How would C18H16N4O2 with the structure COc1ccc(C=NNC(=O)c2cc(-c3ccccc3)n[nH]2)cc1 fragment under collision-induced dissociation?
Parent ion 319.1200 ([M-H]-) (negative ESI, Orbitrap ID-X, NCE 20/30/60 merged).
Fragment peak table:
above 30% of base peak: 41.998 [CNO-], 118.029 [C7H4NO-], 143.061 [C9H7N2-], 186.066 [C10H8N3O-], 319.119 [C18H15N4O2-] | 5-30%: 65.014 [C3HN2-], 170.048 [C10H6N2O-] | below 5%: 115.055, 158.048 [C9H6N2O-]
